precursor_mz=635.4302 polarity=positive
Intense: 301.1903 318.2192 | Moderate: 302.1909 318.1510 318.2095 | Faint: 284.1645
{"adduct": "[2M+H]+", "formula": "C18H27N3O2", "precursor_ion": "C36H55N6O4+", "fragments": "318.2192 C18H28N3O2+; 301.1903 C18H25N2O2+", "smiles": "COc1cccc2c1CCC2(N)C(=O)NCC1(C)CCNCC1", "name": "1-amino-4-methoxy-N-[(4-methylpiperidin-4-yl)methyl]-2,3-dihydro-1H-indene-1-carboxamide", "instrument": "Bruker timsTOF Pro 2", "collision_energy": "40 eV", "ccs": "252.8"}
